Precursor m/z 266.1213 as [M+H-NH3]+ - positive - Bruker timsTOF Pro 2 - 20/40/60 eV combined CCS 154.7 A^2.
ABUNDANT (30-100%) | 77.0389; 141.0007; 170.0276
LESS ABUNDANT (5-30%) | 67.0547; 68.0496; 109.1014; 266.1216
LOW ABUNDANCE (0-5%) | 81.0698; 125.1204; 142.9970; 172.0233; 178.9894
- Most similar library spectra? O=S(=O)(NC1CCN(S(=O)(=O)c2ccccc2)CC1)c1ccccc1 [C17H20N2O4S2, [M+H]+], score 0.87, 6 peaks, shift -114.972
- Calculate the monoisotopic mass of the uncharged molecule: 282.1402
- Suggest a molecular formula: C14H22N2O2S
- Which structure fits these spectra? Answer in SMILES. NC1(CNS(=O)(=O)c2ccccc2)CCCCCC1
